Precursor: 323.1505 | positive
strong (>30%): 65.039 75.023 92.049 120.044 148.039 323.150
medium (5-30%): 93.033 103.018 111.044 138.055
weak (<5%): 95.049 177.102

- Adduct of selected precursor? [M+H]+
- Calculate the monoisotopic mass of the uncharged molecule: 322.1430
- What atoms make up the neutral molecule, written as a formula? C18H18N4O2
- Index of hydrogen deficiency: 12
- Chemical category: Organoheterocyclic compounds > Benzimidazoles
- Which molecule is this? Takinib
- Structure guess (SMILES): CCCn1c(NC(=O)c2cccc(C(N)=O)c2)nc2ccccc21
- MS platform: Orbitrap ID-X, MSn scans merged into one pseudo-MS2
- Which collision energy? NCE 20/40/45/60 merged
